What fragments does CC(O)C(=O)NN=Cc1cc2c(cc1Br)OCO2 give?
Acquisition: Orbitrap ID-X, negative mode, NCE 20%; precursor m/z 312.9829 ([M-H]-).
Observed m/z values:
tall (>30%): 78.9183 312.9829
medium (5-30%): 88.0398 240.9617
